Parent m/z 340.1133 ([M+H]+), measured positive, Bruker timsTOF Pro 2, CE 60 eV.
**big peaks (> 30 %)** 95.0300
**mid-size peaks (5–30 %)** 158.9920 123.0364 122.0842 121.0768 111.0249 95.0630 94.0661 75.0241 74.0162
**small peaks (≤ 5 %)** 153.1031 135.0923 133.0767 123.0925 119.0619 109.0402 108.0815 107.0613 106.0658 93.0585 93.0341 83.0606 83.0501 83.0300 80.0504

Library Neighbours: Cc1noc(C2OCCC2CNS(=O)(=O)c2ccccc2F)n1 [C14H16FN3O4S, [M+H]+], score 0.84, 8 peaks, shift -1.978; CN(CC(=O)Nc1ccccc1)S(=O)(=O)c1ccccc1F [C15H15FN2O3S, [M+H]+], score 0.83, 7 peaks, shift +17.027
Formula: C15H18FN3O3S
Fragments: 158.9920 C6H4FO2S+, 122.0842 C7H10N2+, 95.0300 C6H4F+, 83.0501 C5H7O+
Smiles: Cn1cc(C2OCCC2CNS(=O)(=O)c2ccccc2F)cn1
